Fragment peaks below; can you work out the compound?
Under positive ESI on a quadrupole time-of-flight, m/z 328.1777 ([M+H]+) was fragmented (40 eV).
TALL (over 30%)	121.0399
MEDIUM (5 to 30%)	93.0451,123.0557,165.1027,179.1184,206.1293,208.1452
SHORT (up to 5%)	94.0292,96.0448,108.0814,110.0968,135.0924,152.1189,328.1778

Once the [M+H]+ adduct is accounted for, M = 328.1777 - 1.0073 = 327.1704 Da.
The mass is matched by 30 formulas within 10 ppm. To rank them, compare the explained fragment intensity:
C17H21N5O2 +2.7 ppm, 100%
C12H22ClN9 +5.4 ppm, 100%
C12H19F2N9 -8.3 ppm, 100%
Both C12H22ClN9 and C17H21N5O2 rationalize the MS/MS pattern to the same extent, and the correct formula is C17H21N5O2 (+2.7 ppm, RDBE 10).
Can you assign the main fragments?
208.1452 C11H18N3O+, loss of C6H4N2O
179.1184 C10H15N2O+, loss of C7H7N3O
123.0557 C6H7N2O+, loss of C11H15N3O
121.0399 C6H5N2O+, loss of C11H17N3O
93.0451 C5H5N2+, loss of C12H17N3O2
Parts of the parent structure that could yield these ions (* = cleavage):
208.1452 *N1CC2CCCC2(c2nnc(CC)o2)C1
123.0557 *C(=O)c1cncnc1C
121.0399 *C(=O)c1cncnc1C
93.0451 *c1cncnc1C
The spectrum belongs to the C17H21N5O2 compound CCc1nnc(C23CCCC2CN(C(=O)c2cncnc2C)C3)o1.
